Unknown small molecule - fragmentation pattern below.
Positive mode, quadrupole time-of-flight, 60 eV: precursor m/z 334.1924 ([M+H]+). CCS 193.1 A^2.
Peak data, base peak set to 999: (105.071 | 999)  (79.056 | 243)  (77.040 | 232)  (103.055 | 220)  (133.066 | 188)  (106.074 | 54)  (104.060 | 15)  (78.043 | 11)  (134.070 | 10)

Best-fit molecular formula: C21H23N3O
Structure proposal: Cc1ccc(C)c(C(=O)N2CCN(Cc3ccc(C#N)cc3)CC2)c1
